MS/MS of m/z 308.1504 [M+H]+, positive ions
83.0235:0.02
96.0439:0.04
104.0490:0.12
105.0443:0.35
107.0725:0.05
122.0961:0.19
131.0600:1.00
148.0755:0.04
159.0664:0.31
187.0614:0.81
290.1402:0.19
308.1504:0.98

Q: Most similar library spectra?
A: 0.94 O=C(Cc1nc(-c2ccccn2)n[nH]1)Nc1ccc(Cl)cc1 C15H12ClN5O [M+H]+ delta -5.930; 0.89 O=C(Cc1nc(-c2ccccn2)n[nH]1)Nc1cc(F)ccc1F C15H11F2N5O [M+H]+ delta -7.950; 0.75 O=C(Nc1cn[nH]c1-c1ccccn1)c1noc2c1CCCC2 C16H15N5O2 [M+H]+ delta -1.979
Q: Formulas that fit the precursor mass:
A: C13H22FNO6 (0.0 ppm), C9H18F5N5O (-0.1 ppm), C17H17N5O (-0.6 ppm), C17H25NS2 (+0.9 ppm), C9H21N7O3S (+1.5 ppm); 12 CHNOPSFCl formulas within 5 ppm
Q: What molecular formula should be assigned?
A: C17H17N5O
Q: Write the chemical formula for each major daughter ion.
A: 290.1402 C17H16N5+; 187.0614 C9H7N4O+; 159.0664 C8H7N4+; 148.0755 C9H10NO+; 122.0961 C8H12N+; 107.0725 C7H9N+; 104.0490 C7H6N+
Q: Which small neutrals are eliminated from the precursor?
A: H2O (water) to 290.1402
Q: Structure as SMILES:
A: Cc1cc(C)cc(NC(=O)Cc2nc(-c3ccccn3)n[nH]2)c1
Q: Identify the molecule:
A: N~1~-(3,5-DIMETHYLPHENYL)-2-[3-(2-PYRIDYL)-1H-1,2,4-TRIAZOL-5-YL]ACETAMIDE
Q: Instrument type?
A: Orbitrap ID-X
Q: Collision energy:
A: NCE 20/30/60 merged
